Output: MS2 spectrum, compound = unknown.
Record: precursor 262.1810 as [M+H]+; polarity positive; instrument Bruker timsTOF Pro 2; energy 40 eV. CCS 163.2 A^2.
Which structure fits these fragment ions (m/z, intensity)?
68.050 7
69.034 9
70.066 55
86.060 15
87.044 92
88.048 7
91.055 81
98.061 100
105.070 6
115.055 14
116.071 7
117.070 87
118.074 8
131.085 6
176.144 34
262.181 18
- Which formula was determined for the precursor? C16H24NO2+
- Annotate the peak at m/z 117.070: C9H9+
- Neutral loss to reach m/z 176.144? C4H6O2
- Key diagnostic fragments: 91.055 = benzyl/tropylium
- what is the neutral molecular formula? C16H23NO2
- What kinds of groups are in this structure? carboxylic acid; tertiary amine; benzene ring; piperidine
- Molecular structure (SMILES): CC1CN(CCCC(=O)O)CCC1c1ccccc1
